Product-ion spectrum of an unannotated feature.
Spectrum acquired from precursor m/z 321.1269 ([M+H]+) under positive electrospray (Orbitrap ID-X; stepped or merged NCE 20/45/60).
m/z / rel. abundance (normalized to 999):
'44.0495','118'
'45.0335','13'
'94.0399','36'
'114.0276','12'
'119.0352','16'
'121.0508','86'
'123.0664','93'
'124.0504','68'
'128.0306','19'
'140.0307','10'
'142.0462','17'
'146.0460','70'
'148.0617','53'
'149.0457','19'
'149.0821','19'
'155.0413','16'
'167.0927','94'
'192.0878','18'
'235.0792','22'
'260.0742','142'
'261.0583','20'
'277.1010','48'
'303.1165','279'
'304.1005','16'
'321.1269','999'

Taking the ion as [M+H]+, the neutral mass is 321.1269 - 1.0073 = 320.1196 Da.
Accurate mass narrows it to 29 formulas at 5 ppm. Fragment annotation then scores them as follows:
C14H14F2N6O -0.3 ppm, 100%
C10H21N6O2PS +3.7 ppm, 88%
C11H15F3N6O2 -3.9 ppm, 93%
Going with C14H14F2N6O here - most fragments fit it, -0.3 ppm off, RDBE 10.
What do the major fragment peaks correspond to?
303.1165 C14H13F2N6+, loss of water (H2O)
260.0742 C12H8F2N5+, loss of C2H7NO
148.0617 C6H6N5+, loss of C8H9F2NO
146.0460 C6H4N5+, loss of C8H11F2NO
44.0495 C2H6N+, loss of C12H9F2N5O
Fragment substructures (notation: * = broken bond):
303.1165 *CCNc1nc(Nc2ccc(F)c(F)c2)nc2c1cnn2C
260.0742 *c1nc(Nc2ccc(F)c(F)c2)nc2c1cnn2C
Verdict: Cn1ncc2c(NCCO)nc(Nc3ccc(F)c(F)c3)nc21 (formula C14H14F2N6O).
